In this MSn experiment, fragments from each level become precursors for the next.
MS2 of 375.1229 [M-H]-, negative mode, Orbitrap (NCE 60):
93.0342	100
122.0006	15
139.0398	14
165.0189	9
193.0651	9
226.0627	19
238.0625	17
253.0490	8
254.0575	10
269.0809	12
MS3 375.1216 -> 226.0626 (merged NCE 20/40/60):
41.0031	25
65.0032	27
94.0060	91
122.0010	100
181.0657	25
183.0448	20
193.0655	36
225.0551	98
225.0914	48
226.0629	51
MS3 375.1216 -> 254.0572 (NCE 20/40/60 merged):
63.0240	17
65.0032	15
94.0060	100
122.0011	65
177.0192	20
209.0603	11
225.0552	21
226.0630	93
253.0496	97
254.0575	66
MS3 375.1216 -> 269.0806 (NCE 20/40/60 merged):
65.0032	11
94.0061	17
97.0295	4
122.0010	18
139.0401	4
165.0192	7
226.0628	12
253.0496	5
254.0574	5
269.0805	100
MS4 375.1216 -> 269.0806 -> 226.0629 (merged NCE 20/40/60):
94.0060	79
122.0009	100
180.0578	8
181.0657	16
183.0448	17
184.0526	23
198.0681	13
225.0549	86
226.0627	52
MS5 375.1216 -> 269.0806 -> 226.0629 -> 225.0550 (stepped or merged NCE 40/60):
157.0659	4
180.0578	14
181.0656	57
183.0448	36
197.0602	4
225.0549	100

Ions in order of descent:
C23H19O5- -(C9H9O2)-> C14H10O3-
C23H19O5- -(C8H9O)-> C15H10O4-
C23H19O5- -(C7H6O)-> C16H13O4- -(C2H3O)-> C14H10O3- -(H)-> C14H9O3-
Q: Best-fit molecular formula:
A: C23H20O5
Q: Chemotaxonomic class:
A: Phenylpropanoids and polyketides > Diarylheptanoids > Linear diarylheptanoids
Q: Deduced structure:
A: c1ccc(C=CC(=O)c2c(OC)cc(O)c(Cc3ccccc3O)c2O)cc1
